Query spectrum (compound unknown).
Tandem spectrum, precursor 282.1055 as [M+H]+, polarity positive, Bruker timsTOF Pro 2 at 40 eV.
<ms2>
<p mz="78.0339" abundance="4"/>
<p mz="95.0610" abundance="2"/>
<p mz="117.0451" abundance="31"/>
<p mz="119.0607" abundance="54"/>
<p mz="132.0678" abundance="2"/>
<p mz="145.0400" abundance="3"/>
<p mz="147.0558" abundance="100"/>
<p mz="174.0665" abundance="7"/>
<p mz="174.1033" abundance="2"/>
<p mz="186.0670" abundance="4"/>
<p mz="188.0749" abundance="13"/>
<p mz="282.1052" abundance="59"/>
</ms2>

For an [M+H]+ ion, the uncharged species has mass 282.1055 - 1.0073 = 281.0982 Da.
Of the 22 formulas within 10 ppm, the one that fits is C13H13F2N3O2 (+2.3 ppm, RDBE 8).
Explained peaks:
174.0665 C9H8N3O+, loss of C4H6F2O
147.0558 C8H7N2O+, loss of C5H7F2NO
145.0400 C8H5N2O+, loss of C5H9F2NO
119.0607 C7H7N2+, loss of C6H7F2NO2
117.0451 C7H5N2+, loss of C6H9F2NO2
The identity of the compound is O=C(c1ccc2nccn2c1)N1CCOC(C(F)F)C1, formula C13H13F2N3O2.
